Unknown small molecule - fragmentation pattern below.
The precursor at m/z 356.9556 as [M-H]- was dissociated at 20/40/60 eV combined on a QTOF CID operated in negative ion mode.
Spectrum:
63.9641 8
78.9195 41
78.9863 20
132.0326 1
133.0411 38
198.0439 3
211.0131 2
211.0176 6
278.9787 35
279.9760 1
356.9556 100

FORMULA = C12H11BrN2O4S
SMILES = CS(=O)(=O)Nc1ccccc1NC(=O)c1ccc(Br)o1
NAME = 5-bromo-N-(2-methanesulfonamidophenyl)furan-2-carboxamide
